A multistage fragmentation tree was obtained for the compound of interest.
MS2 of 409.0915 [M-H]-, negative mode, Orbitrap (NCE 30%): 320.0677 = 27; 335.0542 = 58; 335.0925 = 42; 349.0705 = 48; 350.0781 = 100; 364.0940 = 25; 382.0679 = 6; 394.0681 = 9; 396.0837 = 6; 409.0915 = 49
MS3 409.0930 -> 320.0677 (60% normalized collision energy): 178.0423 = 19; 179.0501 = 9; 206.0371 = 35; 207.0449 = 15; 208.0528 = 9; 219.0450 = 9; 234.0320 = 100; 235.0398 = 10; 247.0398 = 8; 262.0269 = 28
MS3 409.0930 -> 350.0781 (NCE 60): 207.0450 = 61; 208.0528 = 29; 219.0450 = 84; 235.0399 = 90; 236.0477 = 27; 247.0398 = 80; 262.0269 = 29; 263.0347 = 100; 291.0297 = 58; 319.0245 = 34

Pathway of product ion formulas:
C22H17O8- -(C3H5O3)-> C19H12O5-
C22H17O8- -(C2H3O2)-> C20H14O6-
{"formula": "C22H18O8", "smiles": "COc1cc(-c2c3c(c(O)c4cc5c(cc24)OCO5)COC3=O)cc(OC)c1OC", "name": "Dehydropodophyllotoxin"}
